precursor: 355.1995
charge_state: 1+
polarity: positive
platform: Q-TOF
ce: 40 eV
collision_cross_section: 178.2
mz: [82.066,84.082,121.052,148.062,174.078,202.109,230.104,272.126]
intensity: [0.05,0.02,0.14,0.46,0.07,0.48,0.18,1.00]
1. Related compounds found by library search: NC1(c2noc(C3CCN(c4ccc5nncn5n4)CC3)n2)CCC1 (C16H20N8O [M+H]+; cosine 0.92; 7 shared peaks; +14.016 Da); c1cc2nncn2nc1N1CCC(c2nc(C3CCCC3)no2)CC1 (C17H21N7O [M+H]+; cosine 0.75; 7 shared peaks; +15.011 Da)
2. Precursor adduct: [M+H]+
3. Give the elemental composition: C17H22N8O
4. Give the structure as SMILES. c1cc(N2CCC(c3nc(C4(N)CCCC4)no3)CC2)nn2cnnc12
5. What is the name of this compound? 1-[5-(1-{[1,2,4]triazolo[4,3-b]pyridazin-6-yl}piperidin-4-yl)-1,2,4-oxadiazol-3-yl]cyclopentan-1-amine
